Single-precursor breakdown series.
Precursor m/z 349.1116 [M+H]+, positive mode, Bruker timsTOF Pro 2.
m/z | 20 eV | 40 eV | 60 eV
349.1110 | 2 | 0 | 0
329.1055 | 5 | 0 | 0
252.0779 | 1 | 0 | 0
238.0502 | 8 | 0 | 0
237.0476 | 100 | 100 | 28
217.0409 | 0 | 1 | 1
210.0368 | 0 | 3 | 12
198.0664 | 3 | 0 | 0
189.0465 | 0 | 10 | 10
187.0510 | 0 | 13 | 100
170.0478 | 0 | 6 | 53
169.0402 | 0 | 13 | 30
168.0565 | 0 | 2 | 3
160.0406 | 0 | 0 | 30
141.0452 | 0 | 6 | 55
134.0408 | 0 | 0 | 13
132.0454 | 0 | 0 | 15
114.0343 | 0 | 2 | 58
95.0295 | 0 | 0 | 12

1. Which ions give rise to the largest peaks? 237.0476 C11H7F2N2O2+, 170.0478 C10H6N2O+, 169.0402 C10H5N2O+, 141.0452 C9H5N2+, 95.0295 C6H4F+
2. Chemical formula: C16H14F2N4O3
3. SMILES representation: c1ccc(-c2n[nH]cc2C(=O)NCc2cc(C)on2)cc1OC(F)F
